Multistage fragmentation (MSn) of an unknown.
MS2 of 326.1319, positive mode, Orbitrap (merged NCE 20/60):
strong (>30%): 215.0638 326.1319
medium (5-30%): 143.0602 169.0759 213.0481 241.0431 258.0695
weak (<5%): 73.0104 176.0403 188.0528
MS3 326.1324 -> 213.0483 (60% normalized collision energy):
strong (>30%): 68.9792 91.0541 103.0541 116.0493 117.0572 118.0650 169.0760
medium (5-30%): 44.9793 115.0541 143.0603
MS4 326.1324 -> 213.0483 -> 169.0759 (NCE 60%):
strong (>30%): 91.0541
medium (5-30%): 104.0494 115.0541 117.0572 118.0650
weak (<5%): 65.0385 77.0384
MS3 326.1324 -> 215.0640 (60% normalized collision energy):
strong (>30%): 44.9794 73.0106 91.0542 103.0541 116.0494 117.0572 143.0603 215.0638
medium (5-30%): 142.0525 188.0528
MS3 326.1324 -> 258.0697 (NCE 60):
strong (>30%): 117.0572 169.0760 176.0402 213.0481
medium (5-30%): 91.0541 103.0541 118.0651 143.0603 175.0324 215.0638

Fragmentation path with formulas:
C18H20N3OS+ -(C6H11NO)-> C12H9N2S+ -(CS)-> C11H9N2+
C18H20N3OS+ -(C6H9NO)-> C12H11N2S+
C18H20N3OS+ -(C5H8)-> C13H12N3OS+
adduct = [M+H]+
formula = C18H19N3OS
smiles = Cc1c(C(=O)NC2CCCC2)sc2nc(-c3ccccc3)cn12
name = N-cyclopentyl-3-methyl-6-phenylimidazo[2,1-b][1,3]thiazole-2-carboxamide
